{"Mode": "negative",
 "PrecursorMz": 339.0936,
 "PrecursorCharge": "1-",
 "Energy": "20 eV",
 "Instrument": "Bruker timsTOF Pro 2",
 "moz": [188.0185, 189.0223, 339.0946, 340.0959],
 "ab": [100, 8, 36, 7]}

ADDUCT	[M-H]-
FORMULA	C14H17FN4O3S
SMILES	Cc1c(F)cccc1S(=O)(=O)NCc1nnc(C2CCOC2)[nH]1
